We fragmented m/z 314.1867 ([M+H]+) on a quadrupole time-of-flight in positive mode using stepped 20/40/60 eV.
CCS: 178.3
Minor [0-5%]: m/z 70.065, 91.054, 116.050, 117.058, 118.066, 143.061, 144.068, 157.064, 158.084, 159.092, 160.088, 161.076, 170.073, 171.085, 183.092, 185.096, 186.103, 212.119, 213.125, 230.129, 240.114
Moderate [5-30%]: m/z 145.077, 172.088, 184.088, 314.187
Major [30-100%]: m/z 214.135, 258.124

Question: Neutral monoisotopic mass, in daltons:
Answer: 313.1790
Question: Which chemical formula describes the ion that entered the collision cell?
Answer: C18H24N3O2+
Question: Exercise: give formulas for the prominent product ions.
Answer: 258.124 C14H16N3O2+, 214.135 C13H16N3+, 184.088 C11H10N3+, 172.088 C10H10N3+, 145.077 C9H9N2+
Question: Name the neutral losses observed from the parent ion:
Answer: C4H8 (butene) to 258.124; C5H8O2 (C5H8O2 (Boc group as isobutene + CO2)) to 214.135
Question: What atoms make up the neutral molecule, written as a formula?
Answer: C18H23N3O2
Question: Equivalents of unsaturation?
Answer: 9
Question: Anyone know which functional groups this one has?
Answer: ester, aniline nitrogen, benzene ring, pyrrolidine, pyrimidine
Question: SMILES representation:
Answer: c12ccc(C)cc1c(N1CCCC1C(=O)OC(C)(C)C)ncn2
Question: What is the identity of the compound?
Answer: tert-butyl (2S)-1-(6-methylquinazolin-4-yl)pyrrolidine-2-carboxylate
